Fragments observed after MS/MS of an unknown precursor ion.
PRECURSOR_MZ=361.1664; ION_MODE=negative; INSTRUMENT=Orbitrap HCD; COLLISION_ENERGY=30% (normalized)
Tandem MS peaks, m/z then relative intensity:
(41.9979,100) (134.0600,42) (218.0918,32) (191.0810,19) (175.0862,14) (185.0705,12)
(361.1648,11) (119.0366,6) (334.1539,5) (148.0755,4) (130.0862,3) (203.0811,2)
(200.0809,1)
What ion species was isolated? [M-H]-
State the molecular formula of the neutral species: C21H22N4O2
Functional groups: amide, benzene ring, pyridine, indole
Assigned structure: Cc1noc2nc(C(C)C)cc(C(=O)NCCc3c[nH]c4ccccc34)c12
